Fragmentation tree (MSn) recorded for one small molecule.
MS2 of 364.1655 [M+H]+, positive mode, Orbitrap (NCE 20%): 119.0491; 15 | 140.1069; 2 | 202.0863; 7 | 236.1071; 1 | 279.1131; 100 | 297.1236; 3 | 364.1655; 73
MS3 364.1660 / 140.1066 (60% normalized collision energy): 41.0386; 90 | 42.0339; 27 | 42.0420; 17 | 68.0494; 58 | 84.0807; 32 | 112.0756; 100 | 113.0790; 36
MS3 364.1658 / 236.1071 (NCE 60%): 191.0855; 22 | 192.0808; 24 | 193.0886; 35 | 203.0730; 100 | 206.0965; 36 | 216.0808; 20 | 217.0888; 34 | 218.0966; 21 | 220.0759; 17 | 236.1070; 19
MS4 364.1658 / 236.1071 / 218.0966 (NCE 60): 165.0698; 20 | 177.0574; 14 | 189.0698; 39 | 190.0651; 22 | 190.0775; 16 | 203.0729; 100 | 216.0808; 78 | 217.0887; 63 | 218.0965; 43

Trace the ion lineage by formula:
C21H22N3O3+, minus C5H8N2O2 gives C16H14NO+, minus H2O gives C16H12N+
formula: C21H21N3O3
smiles: O=C(Nc1ccc2c(c1)C(=O)NCC2)c1ccc(CN2CCCC2=O)cc1
